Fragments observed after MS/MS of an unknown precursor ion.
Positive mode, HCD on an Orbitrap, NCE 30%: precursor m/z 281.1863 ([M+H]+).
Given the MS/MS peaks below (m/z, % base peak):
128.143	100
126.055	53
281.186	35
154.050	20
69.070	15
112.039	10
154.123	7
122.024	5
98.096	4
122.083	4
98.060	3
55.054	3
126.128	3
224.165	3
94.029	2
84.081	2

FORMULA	C15H24N2O3
SMILES	CCC1CCCN(C(=O)CCc2cc(OC)no2)CC1
